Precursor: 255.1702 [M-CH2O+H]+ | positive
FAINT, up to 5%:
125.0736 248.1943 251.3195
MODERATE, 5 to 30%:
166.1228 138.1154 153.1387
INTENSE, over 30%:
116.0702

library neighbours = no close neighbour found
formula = C14H24N2O4
groups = amide, methoxy, piperazine
smiles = C1CN(C(=O)COC)C2CCCCC2N1C(=O)COC
name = 1-[(4aR,8aR)-4-(2-methoxyacetyl)-decahydroquinoxalin-1-yl]-2-methoxyethan-1-one
instrument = Bruker timsTOF Pro 2
collision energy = 40 eV
ccs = 154.3
